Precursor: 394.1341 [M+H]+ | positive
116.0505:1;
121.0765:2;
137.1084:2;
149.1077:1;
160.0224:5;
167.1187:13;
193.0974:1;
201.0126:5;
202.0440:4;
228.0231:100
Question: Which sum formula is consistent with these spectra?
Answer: C20H19N5O2S
Question: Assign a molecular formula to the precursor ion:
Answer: C20H20N5O2S+
Question: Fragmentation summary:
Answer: 228.0231 C11H6N3OS+; 167.1187 C9H15N2O+; 160.0224 C9H6NS+
Question: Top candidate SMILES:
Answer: CCn1nccc1C1OCCC1C(=O)Nc1nc(-c2ccc(C#N)cc2)cs1
Question: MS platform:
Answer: Bruker timsTOF Pro 2
Question: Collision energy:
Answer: 40 eV
Question: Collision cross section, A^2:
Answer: 205.7
